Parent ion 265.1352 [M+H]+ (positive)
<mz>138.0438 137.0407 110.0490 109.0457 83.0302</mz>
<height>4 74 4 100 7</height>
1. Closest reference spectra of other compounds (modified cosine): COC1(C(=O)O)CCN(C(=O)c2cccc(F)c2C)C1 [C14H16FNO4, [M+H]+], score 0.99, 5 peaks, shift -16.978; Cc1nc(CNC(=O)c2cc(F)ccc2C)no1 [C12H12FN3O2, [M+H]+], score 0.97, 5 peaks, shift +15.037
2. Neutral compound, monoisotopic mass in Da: 264.1274
3. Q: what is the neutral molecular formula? C14H17FN2O2
4. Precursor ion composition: C14H18FN2O2+
5. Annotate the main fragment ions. 137.0407 C8H6FO+, 109.0457 C7H6F+
6. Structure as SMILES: Cc1ccc(F)cc1C(=O)N1CC(C)C(C(N)=O)C1
7. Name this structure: (3S,4S)-1-(5-fluoro-2-methylbenzoyl)-4-methylpyrrolidine-3-carboxamide
8. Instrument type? Bruker timsTOF Pro 2
9. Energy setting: 40 eV
10. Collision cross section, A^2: 157.3
